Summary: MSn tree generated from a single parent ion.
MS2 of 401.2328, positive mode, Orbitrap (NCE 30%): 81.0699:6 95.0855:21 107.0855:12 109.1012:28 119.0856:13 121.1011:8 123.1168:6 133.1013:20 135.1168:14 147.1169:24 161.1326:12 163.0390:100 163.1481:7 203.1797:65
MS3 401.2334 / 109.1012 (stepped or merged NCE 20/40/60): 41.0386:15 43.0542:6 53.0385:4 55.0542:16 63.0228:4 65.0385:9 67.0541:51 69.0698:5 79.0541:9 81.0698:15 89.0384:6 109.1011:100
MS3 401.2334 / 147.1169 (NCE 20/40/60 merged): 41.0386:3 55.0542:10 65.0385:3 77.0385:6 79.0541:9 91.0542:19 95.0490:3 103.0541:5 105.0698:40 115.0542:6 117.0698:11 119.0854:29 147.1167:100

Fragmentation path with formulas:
C24H33O5+, minus C16H20O5 gives C8H13+
C24H33O5+, minus C13H18O5 gives C11H15+
- By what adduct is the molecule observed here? [M+H]+
- Top-ranked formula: C24H32O5
- Enter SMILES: c1(OCC2C(C)(O)CCC3C(C)(C)C(O)CCC23C)ccc2ccc(=O)oc2c1
- Molecule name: 7-[(2,6-dihydroxy-2,5,5,8a-tetramethyl-3,4,4a,6,7,8-hexahydro-1H-naphthalen-1-yl)methoxy]chromen-2-one
- Genus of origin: Ferula
